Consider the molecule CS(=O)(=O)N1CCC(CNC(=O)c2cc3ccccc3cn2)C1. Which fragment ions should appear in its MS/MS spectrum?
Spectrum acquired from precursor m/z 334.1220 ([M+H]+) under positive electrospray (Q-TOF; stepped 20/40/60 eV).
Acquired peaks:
84.0814 <6> = C5H10N+; 101.0392 <3>; 128.0500 <100> = C9H6N+; 146.0606 <4>; 156.0448 <12> = C10H6NO+; 160.0433 <2> = C6H10NO2S+; 162.0587 <7> = C6H12NO2S+; 169.0764 <4> = C11H9N2+; 334.1229 <62> = C16H20N3O3S+
Collision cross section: 172.4
